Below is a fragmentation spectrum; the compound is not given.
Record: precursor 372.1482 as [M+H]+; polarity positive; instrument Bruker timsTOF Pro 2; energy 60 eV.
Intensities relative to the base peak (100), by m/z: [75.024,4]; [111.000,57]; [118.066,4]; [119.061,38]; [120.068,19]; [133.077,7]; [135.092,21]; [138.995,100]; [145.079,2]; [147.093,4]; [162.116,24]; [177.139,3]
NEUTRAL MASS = 371.1401
FRAGMENTS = 162.116 C10H14N2+, 138.995 C7H4ClO+, 135.092 C8H11N2+, 119.061 C7H7N2+, 111.000 C6H4Cl+
FORMULA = C20H22ClN3O2
GROUPS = amide; aniline nitrogen; benzene ring; aryl chloride
NAME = 3-chloro-N-[2-(3,5-dimethyl-2,3,4,5-tetrahydro-1H-1,5-benzodiazepin-1-yl)-2-oxoethyl]benzamide
SMILES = CC1CN(C)c2ccccc2N(C(=O)CNC(=O)c2cccc(Cl)c2)C1
